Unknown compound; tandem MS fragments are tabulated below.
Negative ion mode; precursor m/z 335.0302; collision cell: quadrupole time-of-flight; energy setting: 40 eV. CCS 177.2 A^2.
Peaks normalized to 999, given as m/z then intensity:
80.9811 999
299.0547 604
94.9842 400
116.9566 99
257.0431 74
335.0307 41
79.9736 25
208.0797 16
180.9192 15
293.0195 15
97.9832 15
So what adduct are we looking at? [M-H]-
What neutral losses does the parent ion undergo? ClH (hydrogen chloride) to 299.0547
So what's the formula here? C12H17ClN2O3S2
Structure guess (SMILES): CC(=O)N1CCC(CNS(=O)(=O)c2ccc(Cl)s2)CC1
Assigned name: N-[(1-acetylpiperidin-4-yl)methyl]-5-chlorothiophene-2-sulfonamide
